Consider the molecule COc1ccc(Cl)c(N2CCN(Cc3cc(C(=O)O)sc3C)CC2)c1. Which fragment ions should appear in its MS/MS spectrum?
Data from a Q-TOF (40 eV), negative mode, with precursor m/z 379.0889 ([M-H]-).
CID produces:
strong (>30%): 154.006 [C7H5ClNO-] 156.022 [C7H7ClNO-] 174.080 [C10H10N2O-] 211.064 [C10H12ClN2O-] 225.080 [C11H14ClN2O-] 335.102 [C17H20ClN2OS-]
medium (5-30%): 97.011 [C5H5S-] 109.011 [C6H5S-] 110.019 [C6H6S-] 131.039 140.997 168.022 [C8H7ClNO-] 168.026 182.038 [C9H9ClNO-] 209.049 [C10H10ClN2O-]
weak (<5%): 94.031 118.029 [C7H4NO-] 120.043 173.071 196.051
Ion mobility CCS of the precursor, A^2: 188.4
